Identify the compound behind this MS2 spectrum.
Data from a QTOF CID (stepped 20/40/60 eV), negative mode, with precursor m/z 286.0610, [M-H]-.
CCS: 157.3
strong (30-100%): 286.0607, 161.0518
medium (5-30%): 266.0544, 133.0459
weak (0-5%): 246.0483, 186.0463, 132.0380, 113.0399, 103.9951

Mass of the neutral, [M-H]- basis: 286.0610 + 1.0073 = 287.0683 Da
Formula: C12H9F4N3O, +0.4 ppm, RDBE 8 (one of 41 candidates at 10 ppm).
Given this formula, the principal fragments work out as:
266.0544 C12H7F3N3O-, loss of hydrogen fluoride (FH)
161.0518 C9H6FN2-, loss of C3H2F3NO
Substructures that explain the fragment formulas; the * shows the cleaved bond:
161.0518 *c1c[nH]nc1-c1ccc(F)cc1
Confirmed: O=C(NCC(F)(F)F)c1c[nH]nc1-c1ccc(F)cc1 (C12H9F4N3O).
